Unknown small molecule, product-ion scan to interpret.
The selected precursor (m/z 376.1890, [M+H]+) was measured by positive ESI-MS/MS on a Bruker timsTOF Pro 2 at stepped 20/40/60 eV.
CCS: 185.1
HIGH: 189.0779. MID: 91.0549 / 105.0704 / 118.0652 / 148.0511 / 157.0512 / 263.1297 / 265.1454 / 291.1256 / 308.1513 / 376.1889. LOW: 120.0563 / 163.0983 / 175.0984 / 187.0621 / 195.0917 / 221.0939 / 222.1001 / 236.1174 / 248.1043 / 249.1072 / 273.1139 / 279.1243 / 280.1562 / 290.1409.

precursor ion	C20H22N7O+
fragments	308.1513 C17H18N5O+; 291.1256 C17H15N4O+; 279.1243 C16H15N4O+; 189.0779 C9H9N4O+; 157.0512 C8H5N4+; 118.0652 C8H8N+; 105.0704 C8H9+; 91.0549 C7H7+
formula	C20H21N7O
groups	amide, benzene ring, pyrazole
smiles	Cn1cc(-c2nn(C)cc2C(=O)NCc2cccc(Cn3cccn3)c2)cn1
name	1,1'-dimethyl-N-({3-[(1H-pyrazol-1-yl)methyl]phenyl}methyl)-1H,1'H-[3,4'-bipyrazole]-4-carboxamide
